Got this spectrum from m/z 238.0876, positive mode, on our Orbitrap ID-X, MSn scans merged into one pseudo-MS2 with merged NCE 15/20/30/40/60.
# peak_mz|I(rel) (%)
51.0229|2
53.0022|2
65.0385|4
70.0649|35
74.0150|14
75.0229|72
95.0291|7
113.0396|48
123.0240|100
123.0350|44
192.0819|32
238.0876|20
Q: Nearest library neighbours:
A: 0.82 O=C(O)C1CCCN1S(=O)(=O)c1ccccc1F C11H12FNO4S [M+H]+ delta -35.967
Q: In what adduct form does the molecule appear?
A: [M+H]+
Q: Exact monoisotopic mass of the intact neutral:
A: 237.0801
Q: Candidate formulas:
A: C12H12FNO3 (+0.9 ppm), C9H17Cl2N3 (+1.6 ppm), C10H14F3NS (+1.8 ppm), C8H11N7S (+2.8 ppm); 7 CHNOPSFCl formulas within 5 ppm
Q: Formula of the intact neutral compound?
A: C12H12FNO3
Q: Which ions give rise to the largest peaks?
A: 192.0819 C11H11FNO+; 123.0240 C7H4FO+; 75.0229 C6H3+; 74.0150 C6H2+; 70.0649 C4H8N+
Q: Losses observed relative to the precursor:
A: CH2O2 (formic acid (or H2O + CO)) to 192.0819
Q: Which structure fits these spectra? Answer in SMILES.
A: O=C(O)C1CCCN1C(=O)c1ccc(F)cc1
